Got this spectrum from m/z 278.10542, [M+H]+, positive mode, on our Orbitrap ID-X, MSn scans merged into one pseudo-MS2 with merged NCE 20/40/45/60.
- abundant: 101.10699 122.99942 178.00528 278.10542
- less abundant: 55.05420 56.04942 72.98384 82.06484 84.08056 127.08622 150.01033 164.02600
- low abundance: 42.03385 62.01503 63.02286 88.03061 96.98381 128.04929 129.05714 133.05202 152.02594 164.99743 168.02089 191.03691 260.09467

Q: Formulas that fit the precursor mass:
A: C14H16ClN3O (-0.2 ppm), C7H15F4N5S (-1.0 ppm), C6H18Cl2FN7 (-1.2 ppm), C10H17FN3O3P (-3.7 ppm), C9H16ClF4N3 (+4.5 ppm); 12 CHNOPSFCl formulas within 5 ppm
Q: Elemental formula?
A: C14H16ClN3O
Q: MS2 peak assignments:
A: 178.00528 C9H5ClNO+, 150.01033 C8H5ClN+, 127.08622 C6H11N2O+, 101.10699 C5H13N2+, 84.08056 C5H10N+
Q: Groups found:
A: amide, secondary amine, benzene ring, indole, pyrrolidine, aryl chloride
Q: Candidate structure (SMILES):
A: O=C(NCC1CCNC1)c1cc2cc(Cl)ccc2[nH]1
Q: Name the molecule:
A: 5-Chloro-N-(pyrrolidin-3-ylmethyl)-1H-indole-2-carboxamide
